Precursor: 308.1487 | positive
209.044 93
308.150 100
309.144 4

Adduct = [M+Na]+
Candidate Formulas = C15H19N5O (+1.8 ppm), C12H20FN5O2 (-2.2 ppm), C13H24N3O2P (-4.0 ppm), C12H25F2NO2S (+7.3 ppm); 14 CHNOPSFCl formulas within 10 ppm
Formula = C15H19N5O
Fragments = 209.044 C9H6N4NaO+
Rdbe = 9
Smiles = CC1CCN(C(=O)Nc2ccc(-n3cccn3)nc2)CC1
Name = 4-methyl-N-[6-(1H-pyrazol-1-yl)pyridin-3-yl]piperidine-1-carboxamide
Instrument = Bruker timsTOF Pro 2
Collision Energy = stepped 20/40/60 eV
Ccs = 199.2
